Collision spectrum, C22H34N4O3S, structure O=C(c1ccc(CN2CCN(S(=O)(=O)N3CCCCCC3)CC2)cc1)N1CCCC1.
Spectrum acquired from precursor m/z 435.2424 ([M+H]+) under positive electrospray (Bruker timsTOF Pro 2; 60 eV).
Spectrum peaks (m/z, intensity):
strong (>30%): 91.055 [C7H7+] 160.113 [C11H14N+] 188.108 [C12H14NO+]
medium (5-30%): 90.047 [C7H6+] 118.042 [C3H8N3S+] 118.066 [C8H8N+] 132.082 [C9H10N+] 159.105 [C11H13N+] 160.076 [C10H10NO+]
weak (<5%): 117.071 [C9H9+] 120.082 [C8H10N+] 128.063 [C10H8+] 146.062 [C9H8NO+] 170.097 [C12H12N+] 173.084 187.100
CCS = 213.4
